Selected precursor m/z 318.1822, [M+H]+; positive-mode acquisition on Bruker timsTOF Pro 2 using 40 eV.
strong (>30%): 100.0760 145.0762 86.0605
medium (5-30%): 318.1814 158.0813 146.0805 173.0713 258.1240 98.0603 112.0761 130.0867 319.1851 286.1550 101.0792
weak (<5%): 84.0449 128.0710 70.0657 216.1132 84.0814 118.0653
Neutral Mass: 317.1739
Precursor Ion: C17H24N3O3+
Fragments: 145.0762 C9H9N2+, 100.0760 C5H10NO+, 86.0605 C4H8NO+
Diagnostic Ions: 100.0760 = methylene-morpholinium
Formula: C17H23N3O3
Rdbe: 8
Groups: amide, methoxy, benzene ring, morpholine, imidazole
Smiles: COCCC1COCCN1C(=O)Cn1cnc2ccc(C)cc21
